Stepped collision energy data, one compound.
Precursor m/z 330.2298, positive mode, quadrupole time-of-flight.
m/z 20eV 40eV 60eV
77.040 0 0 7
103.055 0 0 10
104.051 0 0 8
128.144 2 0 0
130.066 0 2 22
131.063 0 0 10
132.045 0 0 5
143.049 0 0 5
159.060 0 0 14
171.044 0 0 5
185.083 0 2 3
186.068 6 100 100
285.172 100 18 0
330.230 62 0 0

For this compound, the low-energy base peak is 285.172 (C16H21N4O+) and the high-energy base peak is 186.068 (C10H8N3O+).
1. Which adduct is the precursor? [M+H]+
2. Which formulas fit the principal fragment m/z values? 285.172 C16H21N4O+, 186.068 C10H8N3O+
3. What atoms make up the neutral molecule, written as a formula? C18H27N5O
4. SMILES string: CC(C)CC(CN(C)C)NC(=O)c1cn(C)nc1-c1ccncc1
